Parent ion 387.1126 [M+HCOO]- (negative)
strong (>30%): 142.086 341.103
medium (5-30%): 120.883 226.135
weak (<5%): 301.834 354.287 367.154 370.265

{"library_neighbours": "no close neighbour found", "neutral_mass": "342.1146", "candidate_formulas": "C14H22ClF3N2S (-0.1 ppm), C16H20ClFN2O3 (-0.7 ppm), C9H17ClF2N8O2 (+3.8 ppm); 76 CHNOPSFCl formulas within 10 ppm", "formula": "C16H20ClFN2O3", "fragments": "142.086 C7H12NO2-", "rdbe": "7", "name": "N-[(4-chloro-2-fluorophenyl)methyl]-2-(3-methoxy-2-oxoazepan-1-yl)acetamide", "smiles": "COC1CCCCN(CC(=O)NCc2ccc(Cl)cc2F)C1=O", "instrument": "Bruker timsTOF Pro 2", "collision_energy": "20 eV", "ccs": "187.5"}
